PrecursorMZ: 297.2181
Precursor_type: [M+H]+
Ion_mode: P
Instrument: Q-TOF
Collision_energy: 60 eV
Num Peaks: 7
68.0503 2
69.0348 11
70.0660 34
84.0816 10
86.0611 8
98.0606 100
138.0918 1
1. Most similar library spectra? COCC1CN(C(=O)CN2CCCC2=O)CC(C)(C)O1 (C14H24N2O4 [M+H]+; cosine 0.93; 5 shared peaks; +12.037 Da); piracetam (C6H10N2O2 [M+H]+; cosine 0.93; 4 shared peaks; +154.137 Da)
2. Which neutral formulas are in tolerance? C13H29FN2O4 (-1.1 ppm), C16H28N2O3 (+2.8 ppm), C14H30F2N2S (+3.5 ppm), C10H29N6O2P (+6.3 ppm), C16H28F4 (-6.4 ppm); 11 CHNOPSFCl formulas within 10 ppm
3. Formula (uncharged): C16H28N2O3
4. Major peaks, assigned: 98.0606 C5H8NO+; 86.0611 C4H8NO+; 84.0816 C5H10N+; 70.0660 C4H8N+; 69.0348 C4H5O+
5. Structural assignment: CC(C)COC1CCN(C(=O)CCN2CCCC2=O)CC1
